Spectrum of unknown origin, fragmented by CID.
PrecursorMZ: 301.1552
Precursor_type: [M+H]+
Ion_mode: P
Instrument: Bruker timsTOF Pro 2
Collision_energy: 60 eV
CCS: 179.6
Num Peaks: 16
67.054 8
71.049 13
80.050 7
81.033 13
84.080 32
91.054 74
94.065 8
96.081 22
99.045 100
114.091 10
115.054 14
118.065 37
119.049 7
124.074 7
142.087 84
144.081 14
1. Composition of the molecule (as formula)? C17H20N2O3
2. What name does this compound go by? 1-{[3-(4-methylphenyl)-1,2-oxazol-5-yl]methyl}piperidine-3-carboxylic acid
3. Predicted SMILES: Cc1ccc(-c2cc(CN3CCCC(C(=O)O)C3)on2)cc1
